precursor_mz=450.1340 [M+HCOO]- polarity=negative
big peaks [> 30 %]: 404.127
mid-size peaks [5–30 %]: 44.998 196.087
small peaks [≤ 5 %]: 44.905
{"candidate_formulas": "C10H25FN7O5PS (-0.4 ppm), C22H20ClN5O (+0.4 ppm), C25H21F2NS (-1.2 ppm), C11H22ClF6N5O2 (-2.0 ppm), C19H21ClFN5O2 (-2.4 ppm); 73 CHNOPSFCl formulas within 5 ppm", "formula": "C22H20ClN5O", "precursor_ion": "C23H21ClN5O3-", "class": "Diazinanes / Piperazines", "groups": "lactam, tertiary amine, nitrile, benzene ring, piperazine, imidazole, aryl chloride", "smiles": "N#Cc1ccc(Cn2cncc2CN2CCN(c3cccc(Cl)c3)C(=O)C2)cc1", "instrument": "Orbitrap ID-X", "collision_energy": "NCE 20"}
